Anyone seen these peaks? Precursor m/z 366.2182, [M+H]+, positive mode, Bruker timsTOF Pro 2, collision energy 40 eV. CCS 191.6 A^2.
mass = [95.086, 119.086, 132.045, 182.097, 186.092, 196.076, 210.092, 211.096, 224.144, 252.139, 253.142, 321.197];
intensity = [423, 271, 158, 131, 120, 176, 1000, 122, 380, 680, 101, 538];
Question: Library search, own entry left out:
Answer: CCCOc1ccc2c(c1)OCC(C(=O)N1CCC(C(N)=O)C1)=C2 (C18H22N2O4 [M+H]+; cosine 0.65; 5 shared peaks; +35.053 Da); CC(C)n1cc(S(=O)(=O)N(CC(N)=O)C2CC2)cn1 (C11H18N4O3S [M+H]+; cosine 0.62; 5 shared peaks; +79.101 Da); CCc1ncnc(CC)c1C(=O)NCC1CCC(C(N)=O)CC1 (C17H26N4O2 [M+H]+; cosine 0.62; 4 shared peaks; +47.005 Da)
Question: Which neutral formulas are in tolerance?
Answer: C19H28FN3O3 (-1.5 ppm), C22H27N3O2 (+1.6 ppm), C11H27N9O5 (-7.1 ppm), C15H32N3O5P (+8.1 ppm); 35 CHNOPSFCl formulas within 10 ppm
Question: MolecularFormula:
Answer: C22H27N3O2
Question: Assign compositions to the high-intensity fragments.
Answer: 321.197 C21H25N2O+; 252.139 C17H18NO+; 224.144 C16H18N+; 132.045 C8H6NO+; 119.086 C9H11+
Question: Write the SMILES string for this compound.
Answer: CC(C)(C(=O)Nc1cccc(CN2CCCC2C(N)=O)c1)c1ccccc1
